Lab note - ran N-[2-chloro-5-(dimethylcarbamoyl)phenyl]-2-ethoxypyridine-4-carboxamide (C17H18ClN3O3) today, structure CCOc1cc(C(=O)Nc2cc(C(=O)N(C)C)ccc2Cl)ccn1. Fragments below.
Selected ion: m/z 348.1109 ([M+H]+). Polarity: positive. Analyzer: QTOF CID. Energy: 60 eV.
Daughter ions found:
63.0233|8 "C5H3+" / 66.0340|7 "C4H4N+" / 91.0181|100 "C6H3O+" / 94.0289|33 "C5H4NO+" / 98.9997|8 / 122.0242|35 "C6H4NO2+" / 128.0499|19 "C9H6N+" / 140.0500|11 / 155.0611|37 / 156.0451|19 / 169.0526|9 "C8H10ClN2+" / 183.0561|73 / 184.0532|30 "C9H11ClNO+" / 205.0167|7 "C10H6ClN2O+" / 211.0508|58 "C12H7N2O2+" / 239.0478|52
Collision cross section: 177.3
